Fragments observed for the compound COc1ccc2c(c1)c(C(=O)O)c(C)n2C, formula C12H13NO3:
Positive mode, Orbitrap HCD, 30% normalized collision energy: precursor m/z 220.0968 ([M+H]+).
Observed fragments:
```text
176.1069:100 "C11H14NO+"
161.0834:65 "C10H11NO+"
202.0862:49 "C12H12NO2+"
145.0885:12 "C10H11N+"
220.0968:3 "C12H14NO3+"
146.0600:3 "C9H8NO+"
187.0627:3 "C11H9NO2+"
175.0993:2 "C11H13NO+"
```
